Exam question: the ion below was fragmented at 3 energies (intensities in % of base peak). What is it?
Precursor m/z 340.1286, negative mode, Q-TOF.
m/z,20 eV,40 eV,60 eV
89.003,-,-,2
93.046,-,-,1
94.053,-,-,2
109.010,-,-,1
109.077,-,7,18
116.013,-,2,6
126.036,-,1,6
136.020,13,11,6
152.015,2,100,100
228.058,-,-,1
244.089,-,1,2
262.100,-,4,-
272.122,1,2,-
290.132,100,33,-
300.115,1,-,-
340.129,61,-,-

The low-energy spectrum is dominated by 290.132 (C15H17FN3O2-), the high-energy spectrum by 152.015 (C7H3FNO2-).
1. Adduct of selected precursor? [M-H]-
2. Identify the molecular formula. C16H18F3N3O2
3. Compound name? N-[2-(difluoromethoxy)-4-fluorophenyl]-1-ethyl-3-(propan-2-yl)-1H-pyrazole-5-carboxamide
4. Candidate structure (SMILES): CCn1nc(C(C)C)cc1C(=O)Nc1ccc(F)cc1OC(F)F
